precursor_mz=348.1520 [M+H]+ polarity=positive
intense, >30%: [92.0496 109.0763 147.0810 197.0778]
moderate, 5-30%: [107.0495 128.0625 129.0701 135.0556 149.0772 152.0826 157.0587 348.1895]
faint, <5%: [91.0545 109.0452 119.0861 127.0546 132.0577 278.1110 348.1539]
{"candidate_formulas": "C18H19F2N3O2 (+0.5 ppm), C14H26N3O3PS (+4.2 ppm), C17H24ClF2NO2 (-4.7 ppm), C10H27Cl2N7S (+6.2 ppm); 61 CHNOPSFCl formulas within 10 ppm", "formula": "C18H19F2N3O2", "precursor_ion": "C18H20F2N3O2+", "diagnostic_ions": "91.0545 = benzyl/tropylium", "smiles": "O=C(NCc1ccccn1)NC1CCCc2cc(OC(F)F)ccc21", "name": "3-[6-(difluoromethoxy)-1,2,3,4-tetrahydronaphthalen-1-yl]-1-[(pyridin-2-yl)methyl]urea", "instrument": "Bruker timsTOF Pro 2", "collision_energy": "stepped 20/40/60 eV", "ccs": "179.8"}
